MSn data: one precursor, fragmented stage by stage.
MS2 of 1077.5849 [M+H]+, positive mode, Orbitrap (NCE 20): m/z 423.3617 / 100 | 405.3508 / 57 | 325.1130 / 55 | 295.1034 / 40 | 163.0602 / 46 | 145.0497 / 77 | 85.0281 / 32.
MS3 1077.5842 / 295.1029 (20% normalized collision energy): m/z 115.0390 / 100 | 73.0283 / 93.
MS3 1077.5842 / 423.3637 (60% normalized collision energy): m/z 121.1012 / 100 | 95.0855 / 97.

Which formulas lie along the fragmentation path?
C53H89O22+, minus C42H70O13 gives C11H19O9+
- Candidate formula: C53H88O22
- Which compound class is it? Lipids and lipid-like molecules > Prenol lipids > Terpene glycosides
- Natural-product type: Terpenoids > Triterpenoids
- Give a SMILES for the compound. CC1(C)CCC2(COC3OC(CO)C(O)C(O)C3O)C(O)CC3(C)C(=CCC4C5(C)CCC(OC6OC(COC7OC(COC8OCC(O)C(O)C8O)C(O)C(O)C7O)C(O)C(O)C6O)C(C)(C)C5CCC43C)C2C1
- Which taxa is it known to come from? Gymnema sylvestre
